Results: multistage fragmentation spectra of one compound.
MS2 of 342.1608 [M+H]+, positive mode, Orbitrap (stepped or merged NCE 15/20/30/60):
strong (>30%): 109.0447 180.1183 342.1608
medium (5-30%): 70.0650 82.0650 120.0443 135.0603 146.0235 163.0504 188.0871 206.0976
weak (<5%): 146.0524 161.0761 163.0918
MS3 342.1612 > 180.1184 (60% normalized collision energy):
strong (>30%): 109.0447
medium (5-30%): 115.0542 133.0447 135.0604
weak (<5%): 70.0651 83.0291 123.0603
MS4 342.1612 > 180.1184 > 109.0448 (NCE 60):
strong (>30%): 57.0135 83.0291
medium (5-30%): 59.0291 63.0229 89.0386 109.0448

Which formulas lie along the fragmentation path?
C19H21FN3O2+ -(C8H6N2O2)-> C11H15FN+ -(C4H9N)-> C7H6F+
Question: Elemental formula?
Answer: C19H20FN3O2
Question: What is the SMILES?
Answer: NC(=O)c1ccc(NC(=O)N2CCCC2Cc2ccc(F)cc2)cc1
